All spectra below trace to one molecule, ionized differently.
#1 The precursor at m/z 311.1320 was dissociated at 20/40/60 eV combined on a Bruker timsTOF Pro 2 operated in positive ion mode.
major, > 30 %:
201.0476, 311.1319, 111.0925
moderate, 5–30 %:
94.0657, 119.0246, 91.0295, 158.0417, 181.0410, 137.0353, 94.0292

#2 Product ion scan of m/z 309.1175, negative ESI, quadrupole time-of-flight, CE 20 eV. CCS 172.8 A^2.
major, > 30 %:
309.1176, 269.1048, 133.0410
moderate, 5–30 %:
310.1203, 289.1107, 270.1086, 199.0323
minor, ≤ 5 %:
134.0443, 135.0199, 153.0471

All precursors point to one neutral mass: 310.1247 from 311.1320 as [M+H]+, 310.1248 from 309.1175 as [M-H]-.
- Write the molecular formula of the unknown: C14H16F2N4O2
- Determine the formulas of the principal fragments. from the [M+H]+ precursor, 201.0476 C8H7F2N2O2+, 181.0410 C8H6FN2O2+, 158.0417 C7H6F2NO+, 111.0925 C6H11N2+, 91.0295 C5H3N2+
- Structure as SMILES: N#CC1CCN(C(=O)Nc2cccc(OCC(F)F)n2)CC1
